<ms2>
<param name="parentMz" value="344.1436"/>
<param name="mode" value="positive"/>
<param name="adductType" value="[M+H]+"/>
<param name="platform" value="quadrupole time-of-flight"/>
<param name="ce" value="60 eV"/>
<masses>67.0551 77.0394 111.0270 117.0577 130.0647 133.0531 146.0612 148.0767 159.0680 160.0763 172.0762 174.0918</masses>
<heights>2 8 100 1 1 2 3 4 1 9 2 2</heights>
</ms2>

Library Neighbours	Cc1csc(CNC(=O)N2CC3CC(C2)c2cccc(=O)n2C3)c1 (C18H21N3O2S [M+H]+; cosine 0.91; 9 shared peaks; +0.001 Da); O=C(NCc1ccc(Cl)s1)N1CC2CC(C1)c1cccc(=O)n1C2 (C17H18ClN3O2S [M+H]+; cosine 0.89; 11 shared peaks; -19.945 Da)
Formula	C18H21N3O2S
Fragments	160.0763 C10H10NO+; 111.0270 C6H7S+; 77.0394 C6H5+
Smiles	Cc1cscc1CNC(=O)N1CC2CC(C1)c1cccc(=O)n1C2
